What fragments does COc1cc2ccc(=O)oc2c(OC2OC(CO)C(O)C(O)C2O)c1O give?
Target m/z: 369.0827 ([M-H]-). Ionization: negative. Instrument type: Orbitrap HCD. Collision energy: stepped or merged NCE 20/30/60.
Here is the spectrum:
- Dominant: 190.9981 [C9H3O5-], 192.0058 [C9H4O5-], 207.0291 [C10H7O5-], 369.0804 [C16H17O10-]
- Intermediate: 135.0085, 163.0034 [C8H3O4-], 206.0215 [C10H6O5-]
- Minor: 107.0136 [C6H3O2-], 300.0256 [C15H8O7-]
